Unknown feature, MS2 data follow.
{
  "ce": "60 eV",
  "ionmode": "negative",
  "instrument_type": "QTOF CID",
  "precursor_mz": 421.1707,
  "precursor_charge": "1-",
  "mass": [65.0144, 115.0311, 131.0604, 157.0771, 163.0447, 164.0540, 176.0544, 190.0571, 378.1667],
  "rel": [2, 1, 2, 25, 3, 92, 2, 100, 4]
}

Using [M-H]-, the arithmetic 421.1707 + 1.0073 gives 422.1780 Da for M.
164 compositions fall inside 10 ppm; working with C23H26N4O2S (+0.8 ppm; RDBE 13).
Sub-formulas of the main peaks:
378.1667 C22H24N3OS-, loss of isocyanic acid (CHNO)
190.0571 C10H10N2S-, loss of C13H15N2O2
164.0540 C9H10NS-, loss of C14H15N3O2
157.0771 C10H9N2-, loss of C13H16N2O2S
Structure: CC1CC(C(N)=O)c2ccccc2N1CC(=O)Nc1sc2c(c1C#N)CCCCC2 (C23H26N4O2S).
